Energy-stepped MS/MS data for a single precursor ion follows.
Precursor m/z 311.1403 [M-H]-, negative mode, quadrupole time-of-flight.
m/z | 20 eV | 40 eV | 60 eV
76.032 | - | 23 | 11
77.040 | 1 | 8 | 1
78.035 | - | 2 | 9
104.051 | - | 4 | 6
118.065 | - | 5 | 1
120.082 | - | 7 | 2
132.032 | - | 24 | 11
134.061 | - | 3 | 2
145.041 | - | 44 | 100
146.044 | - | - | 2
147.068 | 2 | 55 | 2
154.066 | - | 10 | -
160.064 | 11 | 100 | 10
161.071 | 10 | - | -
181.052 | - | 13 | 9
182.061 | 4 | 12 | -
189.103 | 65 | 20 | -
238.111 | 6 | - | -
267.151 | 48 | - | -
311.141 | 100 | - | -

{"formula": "C18H20N2O3", "smiles": "CCC(c1ccncc1)N(CC)C(=O)c1cccc(C(=O)O)c1", "name": "3-{ethyl[1-(pyridin-4-yl)propyl]carbamoyl}benzoic acid"}
